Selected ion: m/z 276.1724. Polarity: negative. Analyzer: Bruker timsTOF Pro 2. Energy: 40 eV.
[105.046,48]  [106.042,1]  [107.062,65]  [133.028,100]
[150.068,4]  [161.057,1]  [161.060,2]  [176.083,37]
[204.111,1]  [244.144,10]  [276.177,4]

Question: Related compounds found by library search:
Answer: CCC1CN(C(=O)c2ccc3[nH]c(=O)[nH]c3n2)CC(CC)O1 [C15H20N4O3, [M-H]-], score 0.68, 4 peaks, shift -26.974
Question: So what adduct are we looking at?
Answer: [M-H]-
Question: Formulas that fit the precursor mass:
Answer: C12H24FN3O3 (-1.8 ppm), C15H23N3O2 (+2.3 ppm), C8H20FN9O (+7.9 ppm); 8 CHNOPSFCl formulas within 10 ppm
Question: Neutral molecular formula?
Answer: C15H23N3O2
Question: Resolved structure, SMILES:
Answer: COC1(C)CC(NC(=O)c2n[nH]c3c2CCC3)C1(C)C
